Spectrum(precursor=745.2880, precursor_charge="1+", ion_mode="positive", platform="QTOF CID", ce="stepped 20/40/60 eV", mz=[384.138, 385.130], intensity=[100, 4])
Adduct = [2M+Na]+
Formula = C20H21F2NO3
Rdbe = 10
